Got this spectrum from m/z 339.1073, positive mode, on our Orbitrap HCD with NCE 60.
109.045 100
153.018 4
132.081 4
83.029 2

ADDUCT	[M+H]+
CANDIDATE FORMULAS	C9H19Cl2F3N6 (0.0 ppm), C18H15FN4S (-0.4 ppm), C8H13F3N10S (+0.8 ppm), C12H15ClN8O2 (-1.9 ppm); 44 CHNOPSFCl formulas within 5 ppm
FORMULA	C18H15FN4S
FRAGMENTS	109.045 C7H6F+
SMILES	Cc1cc(C)cc(-c2nnc3sc(Cc4ccc(F)cc4)nn23)c1
